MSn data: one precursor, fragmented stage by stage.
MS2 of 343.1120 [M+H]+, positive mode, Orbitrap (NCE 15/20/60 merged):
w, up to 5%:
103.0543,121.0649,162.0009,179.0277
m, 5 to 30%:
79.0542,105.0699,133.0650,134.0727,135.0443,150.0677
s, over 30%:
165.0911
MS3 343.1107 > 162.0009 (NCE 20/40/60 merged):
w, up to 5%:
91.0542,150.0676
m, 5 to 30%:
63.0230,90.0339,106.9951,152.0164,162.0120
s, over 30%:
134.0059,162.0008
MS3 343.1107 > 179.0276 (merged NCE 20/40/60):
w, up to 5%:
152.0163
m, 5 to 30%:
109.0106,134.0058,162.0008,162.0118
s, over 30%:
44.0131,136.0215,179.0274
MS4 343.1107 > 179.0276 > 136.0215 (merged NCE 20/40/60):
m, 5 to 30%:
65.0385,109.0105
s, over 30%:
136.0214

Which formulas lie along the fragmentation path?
C18H19N2O3S+ -(C10H15NO2)-> C8H4NOS+
C18H19N2O3S+ -(C10H12O2)-> C8H7N2OS+ -(CHNO)-> C7H6NS+
- State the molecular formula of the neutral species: C18H18N2O3S
- 2D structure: COc1ccc(C(C)NC(=O)c2ccc3ncsc3c2)cc1OC
